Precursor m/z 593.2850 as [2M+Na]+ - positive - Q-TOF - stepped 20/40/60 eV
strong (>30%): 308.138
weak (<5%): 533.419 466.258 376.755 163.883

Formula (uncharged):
C16H19N3O2
Which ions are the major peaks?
308.138 C16H19N3NaO2+
